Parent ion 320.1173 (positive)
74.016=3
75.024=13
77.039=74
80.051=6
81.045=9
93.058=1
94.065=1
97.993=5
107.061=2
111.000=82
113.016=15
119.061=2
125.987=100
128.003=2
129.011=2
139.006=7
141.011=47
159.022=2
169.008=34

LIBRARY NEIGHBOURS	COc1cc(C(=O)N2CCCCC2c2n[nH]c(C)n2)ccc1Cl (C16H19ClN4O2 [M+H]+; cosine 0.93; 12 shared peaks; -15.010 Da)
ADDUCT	[M+H]+
FORMULA	C16H18ClN3O2
FRAGMENTS	141.011 C7H6ClO+, 113.016 C6H6Cl+, 111.000 C6H4Cl+, 77.039 C6H5+, 75.024 C6H3+
DIAGNOSTIC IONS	77.039 = phenyl
SMILES	C1CCC(c2cn[nH]c2)N(C(=O)c2ccc(Cl)c(OC)c2)C1
NAME	1-(4-chloro-3-methoxybenzoyl)-2-(1H-pyrazol-4-yl)piperidine
INSTRUMENT	Bruker timsTOF Pro 2
COLLISION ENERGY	60 eV
